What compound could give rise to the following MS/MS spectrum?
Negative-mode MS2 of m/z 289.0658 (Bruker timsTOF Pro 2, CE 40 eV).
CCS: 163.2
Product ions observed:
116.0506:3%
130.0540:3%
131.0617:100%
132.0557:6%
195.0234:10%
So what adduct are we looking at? [M-H]-. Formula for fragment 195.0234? C8H7N2O2S-. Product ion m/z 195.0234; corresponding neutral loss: C6H6O. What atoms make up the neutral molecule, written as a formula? C14H14N2O3S. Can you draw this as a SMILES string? Cc1cc(C#N)ccc1S(=O)(=O)NCc1ccoc1C. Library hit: 4-cyano-2-methyl-N-[(2-methylfuran-3-yl)methyl]benzene-1-sulfonamide.
